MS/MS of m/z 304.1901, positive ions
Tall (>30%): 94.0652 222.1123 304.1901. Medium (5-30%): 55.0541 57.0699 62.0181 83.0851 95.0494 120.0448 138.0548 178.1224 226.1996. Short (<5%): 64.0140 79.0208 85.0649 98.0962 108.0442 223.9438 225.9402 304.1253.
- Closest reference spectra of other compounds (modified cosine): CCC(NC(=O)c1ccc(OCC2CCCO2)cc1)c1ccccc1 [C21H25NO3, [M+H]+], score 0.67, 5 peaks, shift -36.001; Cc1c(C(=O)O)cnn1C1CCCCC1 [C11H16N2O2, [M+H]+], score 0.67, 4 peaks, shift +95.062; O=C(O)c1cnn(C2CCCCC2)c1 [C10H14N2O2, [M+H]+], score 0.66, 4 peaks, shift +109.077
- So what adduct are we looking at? [M+H]+
- Monoisotopic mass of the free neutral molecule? 303.1834
- Candidate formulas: C13H26ClN5O (+0.8 ppm), C18H25NO3 (-2.0 ppm), C11H22FN7O2 (+3.0 ppm); 8 CHNOPSFCl formulas within 5 ppm
- Determine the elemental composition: C18H25NO3
- Annotated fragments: 222.1123 C12H16NO3+; 94.0652 C6H8N+; 83.0851 C6H11+; 57.0699 C4H9+; 55.0541 C4H7+
- Substructure-indicative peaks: 57.0699 = butyl cation
- Structural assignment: CCCCC(=O)Nc1ccc(C(=O)OC2CCCCC2)cc1
- MS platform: Orbitrap ID-X
- Energy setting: merged NCE 20/30/60
